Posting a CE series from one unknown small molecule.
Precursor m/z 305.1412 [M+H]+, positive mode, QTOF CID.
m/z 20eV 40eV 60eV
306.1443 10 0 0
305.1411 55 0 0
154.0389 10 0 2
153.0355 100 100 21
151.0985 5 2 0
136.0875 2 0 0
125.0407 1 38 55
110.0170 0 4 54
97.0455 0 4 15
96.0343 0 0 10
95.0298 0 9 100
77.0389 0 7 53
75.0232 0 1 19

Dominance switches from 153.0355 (C8H6FO2+) to 95.0298 (C6H4F+) across the collision energy range.
{"formula": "C15H17FN4O2", "smiles": "COc1cc(C(=O)N2CCCCC2c2nc[nH]n2)ccc1F"}
